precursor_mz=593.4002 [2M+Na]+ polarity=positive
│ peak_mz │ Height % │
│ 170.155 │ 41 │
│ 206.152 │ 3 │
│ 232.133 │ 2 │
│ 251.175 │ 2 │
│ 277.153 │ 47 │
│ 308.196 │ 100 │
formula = C14H27N3O3
fragments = 277.153 C13H22N2NaO3+; 170.155 C10H20NO+
name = 3-methyl-1-(3-{[(oxan-2-yl)methyl](propyl)amino}propanoyl)urea
smiles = CCCN(CCC(=O)NC(=O)NC)CC1CCCCO1
instrument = Bruker timsTOF Pro 2
collision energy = 20/40/60 eV combined
ccs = 258.3
